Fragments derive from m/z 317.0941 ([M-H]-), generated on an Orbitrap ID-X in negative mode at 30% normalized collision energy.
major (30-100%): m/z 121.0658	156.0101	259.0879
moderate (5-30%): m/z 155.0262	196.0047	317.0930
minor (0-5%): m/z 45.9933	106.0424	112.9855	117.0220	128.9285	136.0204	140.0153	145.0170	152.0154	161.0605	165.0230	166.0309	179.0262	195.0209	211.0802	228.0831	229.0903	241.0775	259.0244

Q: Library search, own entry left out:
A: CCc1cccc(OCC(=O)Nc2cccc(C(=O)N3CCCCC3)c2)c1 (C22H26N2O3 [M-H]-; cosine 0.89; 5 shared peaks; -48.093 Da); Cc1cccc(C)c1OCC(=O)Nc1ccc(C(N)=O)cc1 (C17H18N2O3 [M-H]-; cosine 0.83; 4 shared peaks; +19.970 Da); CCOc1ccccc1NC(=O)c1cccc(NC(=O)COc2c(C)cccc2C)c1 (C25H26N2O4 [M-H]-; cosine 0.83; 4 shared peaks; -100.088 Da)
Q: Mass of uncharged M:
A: 318.1016
Q: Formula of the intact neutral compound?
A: C16H15FN2O4
Q: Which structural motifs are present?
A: amide, nitro, benzene ring, aryl fluoride
Q: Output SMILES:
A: CCc1ccc(OCC(=O)Nc2ccc(F)c([N+](=O)[O-])c2)cc1
